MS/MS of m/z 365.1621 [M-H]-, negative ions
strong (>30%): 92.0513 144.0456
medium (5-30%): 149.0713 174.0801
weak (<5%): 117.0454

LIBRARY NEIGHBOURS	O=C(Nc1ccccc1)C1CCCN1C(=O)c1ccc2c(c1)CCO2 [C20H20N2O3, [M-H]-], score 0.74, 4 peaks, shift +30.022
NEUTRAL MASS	366.1692
CANDIDATE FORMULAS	C20H22N4O3 (+0.5 ppm), C15H28FN2O5P (-7.1 ppm), C17H32ClO4P (-9.0 ppm), C16H26N6S2 (+9.1 ppm); 64 CHNOPSFCl formulas within 10 ppm
FORMULA	C20H22N4O3
FRAGMENTS	174.0801 C10H10N2O-, 149.0713 C8H9N2O-, 144.0456 C9H6NO-, 92.0513 C6H6N-
SMILES	CNC(=O)c1ccc(NC(=O)NCCc2c[nH]c3ccc(OC)cc23)cc1
INSTRUMENT	Bruker timsTOF Pro 2
COLLISION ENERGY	60 eV
CCS	184.3
